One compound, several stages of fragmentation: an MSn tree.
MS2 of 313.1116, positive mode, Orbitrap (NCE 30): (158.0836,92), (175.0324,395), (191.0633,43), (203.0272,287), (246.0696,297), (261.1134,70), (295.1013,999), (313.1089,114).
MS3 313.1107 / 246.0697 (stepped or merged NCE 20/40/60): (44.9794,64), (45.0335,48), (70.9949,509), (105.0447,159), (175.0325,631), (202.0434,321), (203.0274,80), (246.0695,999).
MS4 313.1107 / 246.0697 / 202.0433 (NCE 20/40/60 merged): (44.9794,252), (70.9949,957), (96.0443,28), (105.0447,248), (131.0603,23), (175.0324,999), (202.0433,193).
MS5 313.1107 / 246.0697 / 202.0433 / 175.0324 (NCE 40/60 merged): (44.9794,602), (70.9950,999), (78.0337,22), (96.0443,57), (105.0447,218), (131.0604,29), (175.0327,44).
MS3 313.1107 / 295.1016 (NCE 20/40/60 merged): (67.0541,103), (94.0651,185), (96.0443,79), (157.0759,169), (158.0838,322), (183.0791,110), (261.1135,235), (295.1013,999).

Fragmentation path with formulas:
C16H17N4OS+, minus C4H5N gives C12H12N3OS+, minus C2H4O gives C10H8N3S+, minus CHN gives C9H7N2S+
C16H17N4OS+, minus H2O gives C16H15N4S+
What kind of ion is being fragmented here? [M+H]+. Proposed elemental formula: C16H16N4OS. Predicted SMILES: O=C(Cc1csc(-c2ccccn2)n1)NCCn1cccc1.
